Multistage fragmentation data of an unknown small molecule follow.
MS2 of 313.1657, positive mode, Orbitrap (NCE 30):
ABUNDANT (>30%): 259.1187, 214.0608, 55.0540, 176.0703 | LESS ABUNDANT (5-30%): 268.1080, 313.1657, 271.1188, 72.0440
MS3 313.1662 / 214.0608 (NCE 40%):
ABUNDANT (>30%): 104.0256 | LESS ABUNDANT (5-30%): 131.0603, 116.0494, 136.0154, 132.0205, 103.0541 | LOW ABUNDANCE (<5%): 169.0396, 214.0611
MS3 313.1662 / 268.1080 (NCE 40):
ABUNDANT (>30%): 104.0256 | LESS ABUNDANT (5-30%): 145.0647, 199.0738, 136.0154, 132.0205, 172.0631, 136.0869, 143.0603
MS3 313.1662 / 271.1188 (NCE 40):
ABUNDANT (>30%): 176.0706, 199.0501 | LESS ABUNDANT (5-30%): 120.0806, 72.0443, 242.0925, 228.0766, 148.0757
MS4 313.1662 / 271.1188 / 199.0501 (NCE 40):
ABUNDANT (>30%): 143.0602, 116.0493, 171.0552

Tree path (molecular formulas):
C17H21N4O2+, minus C6H13N gives C11H8N3O2+
C17H21N4O2+, minus C2H7N gives C15H14N3O2+
C17H21N4O2+, minus C3H6 gives C14H15N4O2+, minus C3H8N2 gives C11H7N2O2+
Which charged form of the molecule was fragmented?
[M+H]+
Which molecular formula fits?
C17H20N4O2
Which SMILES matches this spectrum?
CN(C)C(=O)c1ccc(C(=O)Nc2cnn(CC3CC3)c2)cc1
